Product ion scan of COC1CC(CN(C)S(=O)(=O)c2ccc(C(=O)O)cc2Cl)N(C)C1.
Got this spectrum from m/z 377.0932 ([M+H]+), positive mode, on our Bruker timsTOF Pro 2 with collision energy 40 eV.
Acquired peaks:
79.0548 29 C6H7+
81.0577 88 C5H7N+
82.0654 135 C5H8N+
85.0655 40 C5H9O+
94.0656 111 C6H8N+
96.0813 402 C6H10N+
97.0764 49 C5H9N2+
100.0760 34 C5H10NO+
114.0917 188 C6H12NO+
128.1074 999 C7H14NO+
154.9899 27 C7H4ClO2+
218.9513 35 C7H4ClO4S+
Ion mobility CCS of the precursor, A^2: 180.8
